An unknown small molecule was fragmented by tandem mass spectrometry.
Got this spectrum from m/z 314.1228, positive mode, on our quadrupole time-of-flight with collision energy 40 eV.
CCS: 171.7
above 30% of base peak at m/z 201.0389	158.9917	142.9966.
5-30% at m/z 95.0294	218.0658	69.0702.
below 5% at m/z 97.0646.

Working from [M+H]+: M = 314.1228 - 1.0073 = 313.1155 Da.
Within 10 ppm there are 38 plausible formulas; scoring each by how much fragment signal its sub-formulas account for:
C14H19NO7 -2.0 ppm, 89%
C15H20FNO3S +2.3 ppm, 100%
C9H21FN5O2PS +5.6 ppm, 100%
Parsimony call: C15H20FNO3S (+2.3 ppm, RDBE 6) beats C9H21FN5O2PS, which covers the fragments equally but needs more heteroatom kinds.
Major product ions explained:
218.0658 C9H13FNO2S+, loss of C6H8O
201.0389 C9H10FO2S+, loss of C6H11NO
158.9917 C6H4FO2S+, loss of C9H17NO
142.9966 C6H4FOS+, loss of C9H17NO2
95.0294 C6H4F+, loss of C9H17NO3S
We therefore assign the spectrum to O=C(NCCCS(=O)(=O)c1cccc(F)c1)C1CCCC1, a compound of formula C15H20FNO3S.
